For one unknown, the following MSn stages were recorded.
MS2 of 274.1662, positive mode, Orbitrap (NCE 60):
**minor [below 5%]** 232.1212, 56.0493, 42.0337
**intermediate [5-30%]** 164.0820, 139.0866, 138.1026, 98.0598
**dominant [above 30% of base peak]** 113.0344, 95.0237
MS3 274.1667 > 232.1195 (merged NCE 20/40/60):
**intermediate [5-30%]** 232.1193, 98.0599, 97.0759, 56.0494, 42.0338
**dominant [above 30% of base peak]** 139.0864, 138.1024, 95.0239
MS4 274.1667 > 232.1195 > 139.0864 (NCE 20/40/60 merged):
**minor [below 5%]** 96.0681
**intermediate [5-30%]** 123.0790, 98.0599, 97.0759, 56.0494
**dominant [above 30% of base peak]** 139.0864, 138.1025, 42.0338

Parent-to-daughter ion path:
C14H20N5O+ -(C3H6)-> C11H14N5O+ -(C4H3N3)-> C7H11N2O+
ADDUCT: [M+H]+
FORMULA: C14H19N5O
SMILES: CCc1cc(NC(=O)c2ccnn2C(C)C)nc(C)n1
